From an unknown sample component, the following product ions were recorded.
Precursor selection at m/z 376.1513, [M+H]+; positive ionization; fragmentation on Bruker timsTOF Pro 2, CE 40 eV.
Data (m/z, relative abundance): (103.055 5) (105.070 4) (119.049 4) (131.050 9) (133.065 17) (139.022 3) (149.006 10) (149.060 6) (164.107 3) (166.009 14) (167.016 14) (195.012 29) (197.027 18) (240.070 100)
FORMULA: C16H23F2N3O3S
SMILES: Cc1cc(C(=O)N2CCNCC2C(F)F)cc(S(=O)(=O)N(C)C)c1C
